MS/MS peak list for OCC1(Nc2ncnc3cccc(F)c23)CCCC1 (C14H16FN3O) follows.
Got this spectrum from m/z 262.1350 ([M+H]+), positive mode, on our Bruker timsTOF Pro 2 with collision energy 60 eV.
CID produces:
|m/z|int (%)|Ion|
|:---|:---|:---|
|100.019|22||
|120.025|23||
|127.030|38|C8H3N2+|
|137.052|10||
|147.036|100|C8H4FN2+|
|148.034|16||
|155.036|24||
|164.063|28|C8H7FN3+|
